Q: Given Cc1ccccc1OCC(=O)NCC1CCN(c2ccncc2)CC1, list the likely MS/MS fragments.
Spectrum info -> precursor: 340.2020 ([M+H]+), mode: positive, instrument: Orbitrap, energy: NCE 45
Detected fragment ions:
107.0603 16 C6H7N2+
108.0680 5 C6H8N2+
121.0759 9 C7H9N2+
161.1072 100 C10H13N2+
175.1230 26 C11H15N2+
190.1338 21 C11H16N3+
232.1446 6 C13H18N3O+
340.2015 31 C20H26N3O2+
